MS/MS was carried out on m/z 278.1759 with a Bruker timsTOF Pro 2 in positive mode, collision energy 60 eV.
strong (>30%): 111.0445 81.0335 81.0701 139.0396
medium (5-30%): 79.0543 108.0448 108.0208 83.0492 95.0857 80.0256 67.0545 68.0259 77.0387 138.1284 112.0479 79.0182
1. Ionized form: [M+H]+
2. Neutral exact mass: 277.1678
3. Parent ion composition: C16H24NO3+
4. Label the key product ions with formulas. 111.0445 C6H7O2+, 81.0701 C6H9+, 81.0335 C5H5O+
5. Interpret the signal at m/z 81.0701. C6H9+
6. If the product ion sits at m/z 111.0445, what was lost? C10H17NO
7. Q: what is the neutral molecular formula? C16H23NO3
8. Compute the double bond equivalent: 6
9. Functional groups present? amide; methoxy; pyrrolidine; furan
10. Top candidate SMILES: COCc1ccc(C(=O)N2CCC3(CCCCC3)C2)o1
11. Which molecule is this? 2-[5-(methoxymethyl)furan-2-carbonyl]-2-azaspiro[4.5]decane
